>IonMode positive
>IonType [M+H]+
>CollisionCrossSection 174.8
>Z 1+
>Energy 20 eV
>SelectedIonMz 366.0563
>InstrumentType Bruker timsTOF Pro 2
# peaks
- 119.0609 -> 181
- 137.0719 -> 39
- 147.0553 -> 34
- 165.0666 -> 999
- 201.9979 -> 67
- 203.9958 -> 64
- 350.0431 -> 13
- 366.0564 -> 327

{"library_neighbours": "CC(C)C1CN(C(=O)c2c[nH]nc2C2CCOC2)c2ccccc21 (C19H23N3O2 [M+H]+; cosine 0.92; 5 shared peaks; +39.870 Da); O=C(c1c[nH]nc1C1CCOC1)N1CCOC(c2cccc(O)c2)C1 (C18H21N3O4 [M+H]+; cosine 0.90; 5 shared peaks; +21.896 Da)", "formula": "C14H16BrN5O2", "fragments": "201.9979 C6H9BrN3+, 165.0666 C8H9N2O2+, 147.0553 C8H7N2O+, 137.0719 C7H9N2O+, 119.0609 C7H7N2+", "groups": "amide; pyrazole; pyrimidine; aryl bromide", "smiles": "CC(NC(=O)c1c[nH]nc1C1CCOC1)c1ncc(Br)cn1"}
